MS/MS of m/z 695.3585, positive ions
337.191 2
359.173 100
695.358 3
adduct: [2M+Na]+
neutral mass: 336.1838
formula: C21H24N2O2
fragments: 359.173 C21H24N2NaO2+
instrument: Bruker timsTOF Pro 2
collision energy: 20/40/60 eV combined
ccs: 258.7
